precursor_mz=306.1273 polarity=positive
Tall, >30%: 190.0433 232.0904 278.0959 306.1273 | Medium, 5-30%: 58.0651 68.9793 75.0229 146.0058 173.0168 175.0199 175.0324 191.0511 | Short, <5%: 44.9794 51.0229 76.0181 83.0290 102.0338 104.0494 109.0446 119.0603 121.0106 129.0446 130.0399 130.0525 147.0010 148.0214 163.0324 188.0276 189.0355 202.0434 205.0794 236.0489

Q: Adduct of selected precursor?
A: [M+H]+
Q: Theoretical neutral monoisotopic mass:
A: 305.1198
Q: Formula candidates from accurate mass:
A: C13H13F2N7 (-0.1 ppm), C15H19N3O2S (+0.7 ppm), C15H16F5N (-0.9 ppm), C13H21FNO4P (+2.6 ppm); 20 CHNOPSFCl formulas within 5 ppm
Q: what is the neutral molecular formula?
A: C15H19N3O2S
Q: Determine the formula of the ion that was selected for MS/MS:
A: C15H20N3O2S+
Q: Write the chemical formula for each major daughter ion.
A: 278.0959 C13H16N3O2S+; 232.0904 C12H14N3S+; 191.0511 C9H9N3S+; 190.0433 C9H8N3S+; 175.0324 C9H7N2S+; 173.0168 C9H5N2S+; 146.0058 C8H4NS+; 58.0651 C3H8N+
Q: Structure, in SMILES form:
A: CCCNc1ncnc2sc3c(c12)C(C(=O)OCC)CC3
Q: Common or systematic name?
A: ethyl 4-(propylamino)-6,7-dihydro-5H-cyclopenta[4,5]thieno[2,3-d]pyrimidine-5-carboxylate
Q: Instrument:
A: Orbitrap ID-X, MSn scans merged into one pseudo-MS2
Q: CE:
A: NCE 20/40/45/60 merged
